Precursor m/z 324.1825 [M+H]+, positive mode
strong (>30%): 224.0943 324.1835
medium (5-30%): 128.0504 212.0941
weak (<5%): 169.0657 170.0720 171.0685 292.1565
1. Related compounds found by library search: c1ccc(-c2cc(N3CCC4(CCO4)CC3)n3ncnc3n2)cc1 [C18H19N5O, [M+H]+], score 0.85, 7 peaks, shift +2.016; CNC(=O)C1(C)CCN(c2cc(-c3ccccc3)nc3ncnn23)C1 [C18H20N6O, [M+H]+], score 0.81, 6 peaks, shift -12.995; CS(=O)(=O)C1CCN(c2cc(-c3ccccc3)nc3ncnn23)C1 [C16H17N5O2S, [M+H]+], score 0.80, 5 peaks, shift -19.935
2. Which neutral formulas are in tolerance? C18H21N5O (+1.9 ppm), C16H26N3O2P (-3.2 ppm), C10H25N7O3S (+3.9 ppm), C13H21F4N5 (+5.9 ppm), C14H27ClFN3O2 (-7.3 ppm); 22 CHNOPSFCl formulas within 10 ppm
3. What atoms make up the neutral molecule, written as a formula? C18H21N5O
4. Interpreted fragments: 224.0943 C12H10N5+, 212.0941 C11H10N5+, 171.0685 C9H7N4+
5. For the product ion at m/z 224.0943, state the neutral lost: C6H12O
6. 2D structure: O(C)C1CCN(c2cc(-c3ccccc3)nc3ncnn23)C(C)C1
7. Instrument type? Bruker timsTOF Pro 2
8. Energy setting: 20/40/60 eV combined
